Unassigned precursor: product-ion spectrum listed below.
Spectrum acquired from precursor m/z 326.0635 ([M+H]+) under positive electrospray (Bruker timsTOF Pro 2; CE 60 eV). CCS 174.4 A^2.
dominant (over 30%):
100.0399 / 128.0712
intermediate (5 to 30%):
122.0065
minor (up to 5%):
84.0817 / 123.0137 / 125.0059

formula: C13H15N3O3S2
name: 3-(3-{[5-(3-methylthiophen-2-yl)-1,3,4-oxadiazol-2-yl]sulfanyl}propyl)-1,3-oxazolidin-2-one
smiles: Cc1ccsc1-c1nnc(SCCCN2CCOC2=O)o1
